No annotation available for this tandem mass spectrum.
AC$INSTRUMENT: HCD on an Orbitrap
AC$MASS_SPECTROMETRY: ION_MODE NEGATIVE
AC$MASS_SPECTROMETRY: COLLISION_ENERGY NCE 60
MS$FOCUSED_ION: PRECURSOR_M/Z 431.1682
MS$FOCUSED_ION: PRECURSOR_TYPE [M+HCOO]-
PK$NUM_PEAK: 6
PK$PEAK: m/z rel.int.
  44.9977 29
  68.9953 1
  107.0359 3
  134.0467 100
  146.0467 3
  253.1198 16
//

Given [M+HCOO]-, one obtains M = 431.1682 - 44.9982 = 386.1700 Da.
52 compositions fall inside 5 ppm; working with C18H22N6O4 (-0.7 ppm; RDBE 11).
Annotated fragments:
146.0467 C6H4N5-, loss of C13H19NO6
134.0467 C5H4N5-, loss of C14H19NO6; deprotonated adenine
Cleaved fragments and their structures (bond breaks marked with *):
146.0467 *CNc1ncnc2c1ncn2*
134.0467 *Nc1ncnc2c1ncn2*
Best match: APNEA (C18H22N6O4), SMILES n1cnc(NCCc2ccc(N)cc2)c2ncn(C3OC(CO)C(O)C3O)c12
